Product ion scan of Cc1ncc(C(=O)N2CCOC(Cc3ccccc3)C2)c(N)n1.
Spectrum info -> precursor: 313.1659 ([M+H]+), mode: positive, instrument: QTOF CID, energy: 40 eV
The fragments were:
ions <- data.frame(m_z = c(313.167, 179.093, 178.123, 165.078, 138.067, 136.051, 117.070, 97.040, 95.025, 91.055, 74.061, 68.014),
  height = c(28, 5, 33, 5, 94, 82, 16, 21, 100, 26, 5, 17),
  ann = c("C17H21N4O2+", "C8H11N4O+", "C11H16NO+", "C7H9N4O+", "C6H8N3O+", "C6H6N3O+", "C9H9+", NA, NA, "C7H7+", "C3H8NO+", "C3H2NO+"))
CCS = 168.6
